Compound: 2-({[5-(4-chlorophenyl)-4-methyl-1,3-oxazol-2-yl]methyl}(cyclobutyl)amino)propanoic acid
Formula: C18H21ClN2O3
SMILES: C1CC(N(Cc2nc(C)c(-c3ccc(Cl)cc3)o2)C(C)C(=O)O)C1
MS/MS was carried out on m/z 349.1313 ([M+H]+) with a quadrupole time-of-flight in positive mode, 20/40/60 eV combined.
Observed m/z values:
mass=349.132;height=2
mass=206.038;height=82
mass=156.103;height=4
mass=137.016;height=100
mass=102.048;height=14
mass=101.039;height=8
CCS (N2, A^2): 185.6
